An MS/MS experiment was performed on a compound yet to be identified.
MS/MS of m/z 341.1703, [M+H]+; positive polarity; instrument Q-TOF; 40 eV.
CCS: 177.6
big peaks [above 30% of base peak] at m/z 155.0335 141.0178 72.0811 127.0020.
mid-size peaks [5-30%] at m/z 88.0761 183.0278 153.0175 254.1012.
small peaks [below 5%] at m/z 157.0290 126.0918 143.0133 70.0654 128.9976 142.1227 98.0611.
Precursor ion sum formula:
C17H26FN2O2S+
The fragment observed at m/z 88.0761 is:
C4H10NO+
Provide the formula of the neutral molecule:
C17H25FN2O2S
Q: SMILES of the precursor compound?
CC(C)(CNC(=O)CCSc1ccc(F)cc1)N1CCOCC1
